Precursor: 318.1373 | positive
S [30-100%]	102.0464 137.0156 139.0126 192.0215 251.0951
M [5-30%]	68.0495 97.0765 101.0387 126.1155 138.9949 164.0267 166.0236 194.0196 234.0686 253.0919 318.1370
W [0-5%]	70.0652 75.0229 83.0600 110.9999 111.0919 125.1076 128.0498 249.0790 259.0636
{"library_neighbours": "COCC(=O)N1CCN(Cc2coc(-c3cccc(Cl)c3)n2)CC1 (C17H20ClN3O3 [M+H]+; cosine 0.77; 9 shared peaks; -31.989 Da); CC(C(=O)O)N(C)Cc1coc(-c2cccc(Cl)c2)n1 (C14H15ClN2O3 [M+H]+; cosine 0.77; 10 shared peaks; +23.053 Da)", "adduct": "[M+H]+", "formula": "C17H20ClN3O", "diagnostic_ions": "70.0652 = pyrrolinium (proline/pyrrolidine immonium)", "smiles": "Clc1cccc(-c2nc(CN(C3CC3)C3CCNC3)co2)c1", "instrument": "Bruker timsTOF Pro 2", "collision_energy": "stepped 20/40/60 eV", "ccs": "175.3"}
